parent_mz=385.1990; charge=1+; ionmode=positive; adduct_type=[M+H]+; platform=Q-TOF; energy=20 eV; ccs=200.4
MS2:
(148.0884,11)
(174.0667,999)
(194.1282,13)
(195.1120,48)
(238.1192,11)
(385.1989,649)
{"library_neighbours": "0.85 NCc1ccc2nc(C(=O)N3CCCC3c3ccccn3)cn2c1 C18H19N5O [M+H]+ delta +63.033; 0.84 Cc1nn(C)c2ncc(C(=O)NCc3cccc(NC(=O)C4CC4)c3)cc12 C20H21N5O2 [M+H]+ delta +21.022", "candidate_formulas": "C19H24N6O3 (+1.9 ppm), C17H26F2N6S (+2.5 ppm), C18H28N2O7 (+5.4 ppm), C19H26F6O (+7.6 ppm); 76 CHNOPSFCl formulas within 10 ppm", "formula": "C19H24N6O3", "groups": "amide, imide, urea, pyridine, pyrazole", "smiles": "Cc1nn(C)c2ncc(C(=O)NCCCN3C(=O)NC4(CCCC4)C3=O)cc12"}
